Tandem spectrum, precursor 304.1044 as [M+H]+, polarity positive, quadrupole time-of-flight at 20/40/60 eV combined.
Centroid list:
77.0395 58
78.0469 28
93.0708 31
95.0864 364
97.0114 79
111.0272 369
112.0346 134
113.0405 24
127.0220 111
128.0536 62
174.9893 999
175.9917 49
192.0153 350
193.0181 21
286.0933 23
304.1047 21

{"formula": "C13H21NO3S2", "smiles": "Cc1cc(S(=O)(=O)NC2CCCCC2CO)c(C)s1"}
